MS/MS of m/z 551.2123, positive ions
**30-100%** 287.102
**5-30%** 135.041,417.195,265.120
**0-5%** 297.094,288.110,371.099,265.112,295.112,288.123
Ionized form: [2M+Na]+. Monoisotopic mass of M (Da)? 264.1110. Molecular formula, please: C13H16N2O4. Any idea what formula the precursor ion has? C26H32N4NaO8+. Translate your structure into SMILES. O=C(NCc1ccc2c(c1)OCO2)C1CNCCO1. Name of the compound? N-[(1,3-dioxaindan-5-yl)methyl]morpholine-2-carboxamide. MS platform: Bruker timsTOF Pro 2. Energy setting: 20 eV. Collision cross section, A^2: 226.1.
